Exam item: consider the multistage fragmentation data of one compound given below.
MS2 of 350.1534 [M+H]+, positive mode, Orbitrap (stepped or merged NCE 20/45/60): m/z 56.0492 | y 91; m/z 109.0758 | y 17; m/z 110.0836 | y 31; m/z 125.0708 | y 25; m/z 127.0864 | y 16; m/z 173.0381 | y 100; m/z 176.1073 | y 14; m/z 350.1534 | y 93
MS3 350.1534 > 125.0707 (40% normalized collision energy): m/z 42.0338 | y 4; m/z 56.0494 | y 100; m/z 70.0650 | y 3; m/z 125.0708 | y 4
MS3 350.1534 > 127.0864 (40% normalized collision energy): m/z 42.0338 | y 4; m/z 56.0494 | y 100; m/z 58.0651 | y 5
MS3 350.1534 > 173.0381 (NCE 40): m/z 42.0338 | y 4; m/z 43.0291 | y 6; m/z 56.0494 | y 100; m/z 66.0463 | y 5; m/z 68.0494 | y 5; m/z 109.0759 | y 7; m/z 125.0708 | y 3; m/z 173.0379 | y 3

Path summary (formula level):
C17H24N3O3S+ -(C11H15NO)-> C6H9N2O2S+
formula	C17H23N3O3S
smiles	Cc1nn(C)c(C)c1S(=O)(=O)N1CCC(c2ccc(O)cc2)CC1
